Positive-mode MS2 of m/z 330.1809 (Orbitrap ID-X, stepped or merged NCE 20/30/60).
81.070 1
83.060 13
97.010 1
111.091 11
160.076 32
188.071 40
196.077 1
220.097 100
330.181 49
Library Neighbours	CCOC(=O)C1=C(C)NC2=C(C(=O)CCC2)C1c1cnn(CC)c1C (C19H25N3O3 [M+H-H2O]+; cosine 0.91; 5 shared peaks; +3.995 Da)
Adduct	[M+H]+
Formula	C18H23N3O3
Fragments	220.097 C12H14NO3+; 188.071 C11H10NO2+; 160.076 C10H10NO+
Smiles	CCn1cc(C2C(C(=O)OC)=C(C)NC3=C2C(=O)CCC3)c(C)n1
